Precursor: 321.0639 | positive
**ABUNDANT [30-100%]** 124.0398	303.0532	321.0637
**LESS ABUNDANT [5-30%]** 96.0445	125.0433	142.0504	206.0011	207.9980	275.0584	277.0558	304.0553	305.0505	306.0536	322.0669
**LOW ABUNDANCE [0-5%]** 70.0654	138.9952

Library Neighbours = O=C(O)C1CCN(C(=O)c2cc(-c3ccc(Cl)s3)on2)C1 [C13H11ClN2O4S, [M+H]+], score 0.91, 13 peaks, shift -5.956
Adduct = [M+H]+
Neutral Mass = 320.0564
Formula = C15H13ClN2O4
Fragments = 303.0532 C15H12ClN2O3+, 275.0584 C14H12ClN2O2+, 206.0011 C10H5ClNO2+, 124.0398 C6H6NO2+, 96.0445 C5H6NO+
Diagnostic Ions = 70.0654 = pyrrolinium (proline/pyrrolidine immonium)
Smiles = O=C(O)C1CCN(C(=O)c2cc(-c3cccc(Cl)c3)on2)C1
Instrument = Bruker timsTOF Pro 2
Collision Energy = 20 eV
Ccs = 175.5
